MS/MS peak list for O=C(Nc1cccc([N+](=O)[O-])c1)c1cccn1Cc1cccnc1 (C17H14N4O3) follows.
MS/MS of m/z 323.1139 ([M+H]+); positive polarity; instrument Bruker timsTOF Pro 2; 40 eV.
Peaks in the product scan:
185.072 ... 27 = C11H9N2O+
184.100 ... 8
183.093 ... 3 = C12H11N2+
159.093 ... 8 = C10H11N2+
157.077 ... 8 = C10H9N2+
130.066 ... 3
94.029 ... 2 = C5H4NO+
92.050 ... 100 = C6H6N+
65.039 ... 5 = C5H5+
Ion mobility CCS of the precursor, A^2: 170.8
